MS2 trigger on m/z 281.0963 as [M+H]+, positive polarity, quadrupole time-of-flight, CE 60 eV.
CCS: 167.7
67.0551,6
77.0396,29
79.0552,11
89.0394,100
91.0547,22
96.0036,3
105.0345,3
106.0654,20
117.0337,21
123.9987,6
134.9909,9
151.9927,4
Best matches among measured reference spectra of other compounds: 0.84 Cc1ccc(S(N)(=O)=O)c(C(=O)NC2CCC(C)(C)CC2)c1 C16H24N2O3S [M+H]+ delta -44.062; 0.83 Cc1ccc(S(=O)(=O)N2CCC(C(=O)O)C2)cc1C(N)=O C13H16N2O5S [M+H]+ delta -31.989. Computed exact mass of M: 280.0882. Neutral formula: C13H16N2O3S. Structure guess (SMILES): Cc1ccc(S(N)(=O)=O)c(C(=O)NC2CC=CC2)c1.
